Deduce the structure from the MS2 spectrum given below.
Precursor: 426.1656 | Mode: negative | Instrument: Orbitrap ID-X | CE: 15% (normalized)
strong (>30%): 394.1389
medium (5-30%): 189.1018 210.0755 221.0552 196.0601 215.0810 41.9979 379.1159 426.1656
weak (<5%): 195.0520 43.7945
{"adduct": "[M-H]-", "formula": "C22H25N3O6", "smiles": "COC(=O)c1cc(OC)c(OC)cc1NC(=O)NCCc1c[nH]c2ccc(OC)cc12"}
